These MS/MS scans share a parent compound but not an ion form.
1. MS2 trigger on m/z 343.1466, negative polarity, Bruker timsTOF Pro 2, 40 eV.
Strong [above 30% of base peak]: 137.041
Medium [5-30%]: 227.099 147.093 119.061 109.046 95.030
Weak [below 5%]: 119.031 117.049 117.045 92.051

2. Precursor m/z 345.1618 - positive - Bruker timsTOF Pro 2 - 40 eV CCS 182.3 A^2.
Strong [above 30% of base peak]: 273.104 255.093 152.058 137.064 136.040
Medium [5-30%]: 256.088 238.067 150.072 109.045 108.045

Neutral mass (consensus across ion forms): 344.1539 from 343.1466 as [M-H]-; 344.1545 from 345.1618 as [M+H]+
Chemical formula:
C19H21FN2O3
Fragmentation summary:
from the [M-H]- precursor, 227.099 C14H12FN2-, 137.041 C8H6FO-, 119.061 C7H7N2-, 109.046 C7H6F-, 95.030 C6H4F-
Common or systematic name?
2-{[2-(3-fluorophenyl)-5,5-dimethylmorpholin-4-yl]methyl}pyridine-3-carboxylic acid
Structure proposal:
c1(CN2CC(c3cccc(F)c3)OCC2(C)C)ncccc1C(=O)O
